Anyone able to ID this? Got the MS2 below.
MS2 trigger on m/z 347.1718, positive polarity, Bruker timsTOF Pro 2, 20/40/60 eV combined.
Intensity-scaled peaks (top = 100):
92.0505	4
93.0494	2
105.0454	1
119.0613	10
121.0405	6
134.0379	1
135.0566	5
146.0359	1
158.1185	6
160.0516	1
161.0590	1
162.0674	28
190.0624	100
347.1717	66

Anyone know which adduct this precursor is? [M+H]+. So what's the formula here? C17H22N4O4. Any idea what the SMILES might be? Cn1nc(-c2ccco2)cc1NC(=O)N1CCOC2(CCCOC2)C1.
